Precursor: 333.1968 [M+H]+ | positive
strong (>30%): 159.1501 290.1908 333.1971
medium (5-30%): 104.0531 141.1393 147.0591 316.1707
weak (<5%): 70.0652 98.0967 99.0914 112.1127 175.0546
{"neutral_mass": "332.1882", "formula": "C14H28N4O3S", "fragments": "290.1908 C13H28N3O2S+, 159.1501 C8H19N2O+, 141.1393 C8H17N2+", "rdbe": "3", "smiles": "OC(CC)CN1CCN(C(=O)C(CCSC)NC(N)=O)CC1", "instrument": "Bruker timsTOF Pro 2", "collision_energy": "20/40/60 eV combined", "ccs": "177.4"}
